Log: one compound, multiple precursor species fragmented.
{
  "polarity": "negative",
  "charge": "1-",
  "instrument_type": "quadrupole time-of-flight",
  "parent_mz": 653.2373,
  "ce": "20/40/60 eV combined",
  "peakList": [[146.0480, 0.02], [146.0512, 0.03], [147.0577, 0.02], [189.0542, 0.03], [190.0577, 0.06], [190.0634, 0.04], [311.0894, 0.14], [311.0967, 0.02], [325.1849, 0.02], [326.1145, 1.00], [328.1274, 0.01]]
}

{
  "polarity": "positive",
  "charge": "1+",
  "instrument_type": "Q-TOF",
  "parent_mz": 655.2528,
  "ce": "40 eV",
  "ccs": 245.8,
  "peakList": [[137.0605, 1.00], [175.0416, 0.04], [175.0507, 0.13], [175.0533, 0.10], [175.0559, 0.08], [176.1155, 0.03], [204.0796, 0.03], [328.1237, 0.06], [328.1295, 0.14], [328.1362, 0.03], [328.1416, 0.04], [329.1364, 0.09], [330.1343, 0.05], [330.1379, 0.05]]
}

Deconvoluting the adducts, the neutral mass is 327.1223 from 653.2373 as [2M-H]-; 327.1228 from 655.2528 as [2M+H]+.
{"formula": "C17H17N3O4", "fragments": "from the [2M+H]+ precursor, 328.1295 C17H18N3O4+; 175.0507 C9H7N2O2+; 137.0605 C8H9O2+", "smiles": "c1cc(C(=O)NCc2ccc(OC)c(O)c2)cc2[nH]c(=O)n(C)c12"}
